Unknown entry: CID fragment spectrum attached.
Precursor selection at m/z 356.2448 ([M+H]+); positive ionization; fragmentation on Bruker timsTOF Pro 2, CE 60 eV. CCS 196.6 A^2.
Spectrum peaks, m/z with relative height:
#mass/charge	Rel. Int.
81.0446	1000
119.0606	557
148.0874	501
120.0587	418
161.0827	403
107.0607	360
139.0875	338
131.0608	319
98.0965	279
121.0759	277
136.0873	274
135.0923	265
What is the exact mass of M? 355.2372
State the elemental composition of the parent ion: C20H30N5O+
Main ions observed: 148.0874 C8H10N3+, 119.0606 C7H7N2+, 81.0446 C4H5N2+
What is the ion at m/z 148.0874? C8H10N3+
Which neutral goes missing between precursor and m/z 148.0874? C12H20N2O
Candidate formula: C20H29N5O
Compute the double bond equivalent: 9
Contained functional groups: secondary amine, pyrazole
Annotation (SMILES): c1cc(CNC2CCOC2c2cnn(CC3CC3)c2)n(C2CCCC2)n1
